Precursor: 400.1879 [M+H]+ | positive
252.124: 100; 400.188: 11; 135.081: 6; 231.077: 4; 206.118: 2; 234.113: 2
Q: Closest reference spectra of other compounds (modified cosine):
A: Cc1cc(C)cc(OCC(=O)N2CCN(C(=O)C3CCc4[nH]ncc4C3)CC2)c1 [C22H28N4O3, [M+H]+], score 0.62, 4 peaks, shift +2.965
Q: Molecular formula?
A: C21H25N3O5
Q: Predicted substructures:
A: carboxylic acid, amide, methoxy, benzene ring, pyrrolidine
Q: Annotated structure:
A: COc1ccc(-c2noc(CCC(=O)N3C(C(=O)O)CC4CCCCC43)n2)cc1
Q: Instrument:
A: Bruker timsTOF Pro 2
Q: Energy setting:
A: 20 eV
Q: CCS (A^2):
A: 199.0
